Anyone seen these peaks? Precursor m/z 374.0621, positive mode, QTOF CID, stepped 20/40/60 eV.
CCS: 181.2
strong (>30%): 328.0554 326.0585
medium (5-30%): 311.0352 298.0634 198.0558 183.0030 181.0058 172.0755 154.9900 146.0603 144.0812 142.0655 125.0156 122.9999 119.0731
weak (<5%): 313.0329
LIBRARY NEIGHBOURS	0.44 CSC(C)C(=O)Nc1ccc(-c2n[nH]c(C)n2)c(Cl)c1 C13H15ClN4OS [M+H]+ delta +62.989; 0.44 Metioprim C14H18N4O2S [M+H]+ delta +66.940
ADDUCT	[M+H]+
FORMULA	C19H16ClNO3S
FRAGMENTS	326.0585 C18H13ClNO3+; 311.0352 C17H10ClNO3+; 298.0634 C17H13ClNO2+; 181.0058 C9H6ClO2+; 146.0603 C9H8NO+; 125.0156 C7H6Cl+; 119.0731 C8H9N+
NEUTRAL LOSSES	CH4S (methanethiol) to 326.0585
DIAGNOSTIC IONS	125.0156 = chlorobenzyl
SMILES	CSCc1cccc(NC(=O)c2cc(=O)c3cc(Cl)ccc3o2)c1C
NAME	6-chloro-N-{2-methyl-3-[(methylsulfanyl)methyl]phenyl}-4-oxo-4H-chromene-2-carboxamide
